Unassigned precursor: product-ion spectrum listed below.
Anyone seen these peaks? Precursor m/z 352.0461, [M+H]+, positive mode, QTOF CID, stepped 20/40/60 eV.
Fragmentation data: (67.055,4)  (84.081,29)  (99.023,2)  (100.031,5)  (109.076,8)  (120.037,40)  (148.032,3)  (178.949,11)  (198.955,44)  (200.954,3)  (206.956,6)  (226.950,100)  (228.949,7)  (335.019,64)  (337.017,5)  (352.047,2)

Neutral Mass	351.0383
Precursor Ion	C15H16BrFN3O+
Fragments	335.019 C15H13BrFN2O+, 198.955 C8H5BrF+, 120.037 C8H5F+
Neutral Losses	H3N (ammonia) to 335.019
Formula	C15H15BrFN3O
Rdbe	9
Groups	primary amine; benzene ring; aryl fluoride; aryl bromide
Smiles	NC1(c2noc(C=Cc3cc(Br)ccc3F)n2)CCCC1
Name	1-{5-[2-(5-bromo-2-fluorophenyl)ethenyl]-1,2,4-oxadiazol-3-yl}cyclopentan-1-amine
